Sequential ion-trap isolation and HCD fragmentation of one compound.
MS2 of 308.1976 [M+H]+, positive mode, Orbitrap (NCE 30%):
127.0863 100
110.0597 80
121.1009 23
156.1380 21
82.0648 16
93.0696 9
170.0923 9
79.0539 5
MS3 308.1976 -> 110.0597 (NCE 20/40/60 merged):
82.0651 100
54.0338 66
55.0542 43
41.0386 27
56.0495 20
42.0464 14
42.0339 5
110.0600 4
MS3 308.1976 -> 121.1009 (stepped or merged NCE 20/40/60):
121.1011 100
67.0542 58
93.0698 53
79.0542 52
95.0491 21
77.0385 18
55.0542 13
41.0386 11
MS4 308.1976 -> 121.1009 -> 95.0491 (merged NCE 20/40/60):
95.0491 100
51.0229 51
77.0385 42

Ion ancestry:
C16H26N3O3+ -(C10H18N2O2)-> C6H8NO+
C16H26N3O3+ -(C7H13N3O3)-> C9H13+
Write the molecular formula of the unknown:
C16H25N3O3
Suggested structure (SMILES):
CCc1nc(CNC(=O)NC2CCOC23CCCCC3)co1
